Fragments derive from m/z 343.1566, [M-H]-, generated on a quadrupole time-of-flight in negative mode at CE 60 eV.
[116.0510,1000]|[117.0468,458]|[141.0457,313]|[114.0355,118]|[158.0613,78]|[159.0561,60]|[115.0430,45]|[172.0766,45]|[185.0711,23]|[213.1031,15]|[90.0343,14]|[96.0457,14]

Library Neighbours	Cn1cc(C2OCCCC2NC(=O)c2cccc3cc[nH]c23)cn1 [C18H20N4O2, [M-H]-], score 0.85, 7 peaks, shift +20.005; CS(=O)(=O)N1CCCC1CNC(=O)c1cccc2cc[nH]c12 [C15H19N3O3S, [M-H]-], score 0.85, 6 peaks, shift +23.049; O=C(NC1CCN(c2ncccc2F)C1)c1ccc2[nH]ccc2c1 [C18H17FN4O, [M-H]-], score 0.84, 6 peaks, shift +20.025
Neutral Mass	344.1637
Formula	C21H20N4O
Fragments	141.0457 C9H5N2-; 117.0468 C7H5N2-; 116.0510 C8H6N-
Groups	amide; aniline nitrogen; nitrile; benzene ring; indole; piperidine
Smiles	C1CN(c2ccc(C#N)cc2)CCC1NC(=O)c1cccc2cc[nH]c12
